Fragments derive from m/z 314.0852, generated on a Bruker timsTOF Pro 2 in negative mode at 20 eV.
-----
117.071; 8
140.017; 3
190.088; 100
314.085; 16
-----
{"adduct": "[M-H]-", "neutral_mass": "315.0929", "formula": "C17H17NO3S", "precursor_ion": "C17H16NO3S-", "groups": "carboxylic acid, amide, benzene ring, pyrrolidine, thiophene", "smiles": "O=C(O)C1CN(C(=O)Cc2ccsc2)CC1c1ccccc1"}
